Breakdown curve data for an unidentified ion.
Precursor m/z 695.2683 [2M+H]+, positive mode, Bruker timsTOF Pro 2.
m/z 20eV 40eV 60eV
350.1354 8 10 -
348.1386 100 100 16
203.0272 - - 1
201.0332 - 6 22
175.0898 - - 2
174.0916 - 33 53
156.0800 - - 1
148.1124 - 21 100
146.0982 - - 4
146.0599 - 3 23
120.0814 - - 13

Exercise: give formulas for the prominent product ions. 174.0916 C11H12NO+; 148.1124 C10H14N+; 146.0599 C9H8NO+; 120.0814 C8H10N+. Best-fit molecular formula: C17H21N3O3S. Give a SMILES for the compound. Cc1ccc2c(c1)N(C(=O)c1[nH]c(C)c(S(N)(=O)=O)c1C)CCC2.
